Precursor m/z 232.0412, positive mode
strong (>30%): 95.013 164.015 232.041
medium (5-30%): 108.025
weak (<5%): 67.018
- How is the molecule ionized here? [M+H-CH3OH]+
- Monoisotopic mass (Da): 263.0594
- Formula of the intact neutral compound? C13H10FNO4
- Which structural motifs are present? ester, amide, methoxy, benzene ring, furan, aryl fluoride
- Assigned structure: COC(=O)c1ccc(F)cc1NC(=O)c1ccoc1
- Instrument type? Bruker timsTOF Pro 2
- Collision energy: 20/40/60 eV combined
- CCS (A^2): 142.7
